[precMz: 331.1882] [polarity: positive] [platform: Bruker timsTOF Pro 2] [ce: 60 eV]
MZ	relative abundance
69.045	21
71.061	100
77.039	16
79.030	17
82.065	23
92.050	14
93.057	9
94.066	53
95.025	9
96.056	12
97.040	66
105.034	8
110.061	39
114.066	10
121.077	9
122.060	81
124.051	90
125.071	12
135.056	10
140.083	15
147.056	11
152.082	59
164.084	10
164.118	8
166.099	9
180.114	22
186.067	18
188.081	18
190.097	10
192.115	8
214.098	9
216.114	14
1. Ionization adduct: [M+H]+
2. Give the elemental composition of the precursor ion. C16H23N6O2+
3. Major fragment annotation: 180.114 C9H14N3O+; 152.082 C7H10N3O+; 124.051 C5H6N3O+; 97.040 C4H5N2O+; 69.045 C3H5N2+
4. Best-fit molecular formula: C16H22N6O2
5. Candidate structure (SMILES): CCn1ccnc(N2CCC(c3cc(O)nc(N(C)C)n3)C2)c1=O
